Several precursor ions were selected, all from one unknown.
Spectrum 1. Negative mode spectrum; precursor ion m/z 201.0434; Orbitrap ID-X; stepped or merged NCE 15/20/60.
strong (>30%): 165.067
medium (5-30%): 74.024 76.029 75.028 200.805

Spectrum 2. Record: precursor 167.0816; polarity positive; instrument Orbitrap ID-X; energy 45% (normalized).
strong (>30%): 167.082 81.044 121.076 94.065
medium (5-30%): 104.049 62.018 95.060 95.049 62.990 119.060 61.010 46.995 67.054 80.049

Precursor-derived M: 166.0740 from 201.0434 as [M+Cl]-, 166.0743 from 167.0816 as [M+H]+.
1. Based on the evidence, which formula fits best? C8H10N2O2
2. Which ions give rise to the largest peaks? from the [M+Cl]- precursor, 165.067 C8H9N2O2-
3. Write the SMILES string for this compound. O=C(O)C1CCn2cncc2C1
